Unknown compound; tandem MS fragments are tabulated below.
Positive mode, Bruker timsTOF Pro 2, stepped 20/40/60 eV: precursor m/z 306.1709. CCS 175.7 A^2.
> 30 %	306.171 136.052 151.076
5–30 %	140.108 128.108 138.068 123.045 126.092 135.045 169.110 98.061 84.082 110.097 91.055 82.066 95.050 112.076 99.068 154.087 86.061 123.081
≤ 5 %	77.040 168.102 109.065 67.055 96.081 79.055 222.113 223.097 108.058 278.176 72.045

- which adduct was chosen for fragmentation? [M+H]+
- Which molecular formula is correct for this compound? C17H23NO4
- Can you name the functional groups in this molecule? amide, methoxy, benzene ring, morpholine
- What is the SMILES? c1cc(OCC(=O)N2CCOC(C3CC3)C2)c(OC)cc1C
